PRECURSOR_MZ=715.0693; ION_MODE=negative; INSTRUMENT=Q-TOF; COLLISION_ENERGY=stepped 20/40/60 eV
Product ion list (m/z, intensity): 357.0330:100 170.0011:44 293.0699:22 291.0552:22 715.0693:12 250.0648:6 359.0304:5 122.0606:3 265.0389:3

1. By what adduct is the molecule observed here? [2M-H]-
2. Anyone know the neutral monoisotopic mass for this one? 358.0390
3. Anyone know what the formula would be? C14H15ClN2O5S
4. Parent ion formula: C28H29Cl2N4O10S2-
5. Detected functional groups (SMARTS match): amide; sulfone; phenol; benzene ring; aryl chloride
6. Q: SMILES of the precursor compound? NC(=O)C1CCS(=O)(=O)C12CN(C(=O)c1ccc(Cl)c(O)c1)C2
